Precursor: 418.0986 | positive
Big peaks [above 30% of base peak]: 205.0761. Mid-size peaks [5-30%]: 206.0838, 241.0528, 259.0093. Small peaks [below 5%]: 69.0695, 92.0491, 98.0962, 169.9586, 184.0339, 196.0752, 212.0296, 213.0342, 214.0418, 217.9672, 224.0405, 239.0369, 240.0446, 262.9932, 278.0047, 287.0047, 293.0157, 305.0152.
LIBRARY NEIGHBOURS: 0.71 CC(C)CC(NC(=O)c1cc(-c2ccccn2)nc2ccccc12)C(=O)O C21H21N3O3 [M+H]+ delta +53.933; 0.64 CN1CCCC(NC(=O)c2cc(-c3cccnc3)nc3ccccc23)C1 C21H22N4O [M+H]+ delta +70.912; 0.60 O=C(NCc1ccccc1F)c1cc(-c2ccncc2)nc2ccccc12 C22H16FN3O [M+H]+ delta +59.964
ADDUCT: [M+H]+
CANDIDATE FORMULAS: C20H20ClN3O3S (-0.2 ppm), C27H16NO2P (-1.3 ppm), C15H23ClF3N3OS2 (-2.4 ppm); 115 CHNOPSFCl formulas within 5 ppm
FORMULA: C20H20ClN3O3S
PRECURSOR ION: C20H21ClN3O3S+
GROUPS: amide, sulfonamide, benzene ring, aryl chloride
SMILES: O=C(CN1N=C(c2ccccc2)c2cc(Cl)ccc2S1(=O)=O)NC1CCCC1
INSTRUMENT: Orbitrap ID-X
COLLISION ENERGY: 60% (normalized)
